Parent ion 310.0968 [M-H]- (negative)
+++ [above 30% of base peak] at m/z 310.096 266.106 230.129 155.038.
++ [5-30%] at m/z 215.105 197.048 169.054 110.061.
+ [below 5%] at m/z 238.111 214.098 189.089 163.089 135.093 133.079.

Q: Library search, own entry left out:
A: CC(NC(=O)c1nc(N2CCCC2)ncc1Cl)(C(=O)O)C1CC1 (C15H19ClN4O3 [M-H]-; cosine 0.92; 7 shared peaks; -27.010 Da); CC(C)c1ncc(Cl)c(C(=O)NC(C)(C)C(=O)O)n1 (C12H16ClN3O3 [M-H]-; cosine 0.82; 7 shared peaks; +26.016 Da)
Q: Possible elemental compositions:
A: C14H18ClN3O3 (+1.3 ppm), C9H15F6N3O2 (-8.9 ppm), C11H22ClN3O3S (-9.5 ppm); 41 CHNOPSFCl formulas within 10 ppm
Q: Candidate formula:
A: C14H18ClN3O3
Q: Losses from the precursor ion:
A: CO2 (carbon dioxide) to 266.106
Q: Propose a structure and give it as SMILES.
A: CC(C)c1ncc(Cl)c(C(=O)NC(C)(C(=O)O)C2CC2)n1
Q: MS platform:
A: Bruker timsTOF Pro 2
Q: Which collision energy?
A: stepped 20/40/60 eV
Q: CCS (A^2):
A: 175.8
